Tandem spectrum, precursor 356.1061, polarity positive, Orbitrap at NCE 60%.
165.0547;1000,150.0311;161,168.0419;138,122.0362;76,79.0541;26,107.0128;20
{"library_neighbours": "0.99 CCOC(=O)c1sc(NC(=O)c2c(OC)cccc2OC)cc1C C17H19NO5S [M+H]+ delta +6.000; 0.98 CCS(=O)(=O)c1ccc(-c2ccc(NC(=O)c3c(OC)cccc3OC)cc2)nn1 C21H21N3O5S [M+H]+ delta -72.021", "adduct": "[M+H]+", "candidate_formulas": "C16H19F2N3S2 (-0.1 ppm), C8H21ClF2N5O4P (+0.1 ppm), C18H17N3O3S (-0.7 ppm), C16H19FNO5P (+0.9 ppm); 46 CHNOPSFCl formulas within 5 ppm", "formula": "C18H17N3O3S", "smiles": "COc1cccc(OC)c1C(=O)Nc1nnc(-c2ccccc2C)s1", "name": "2,6-dimethoxy-N-[5-(2-methylphenyl)-1,3,4-thiadiazol-2-yl]benzamide"}
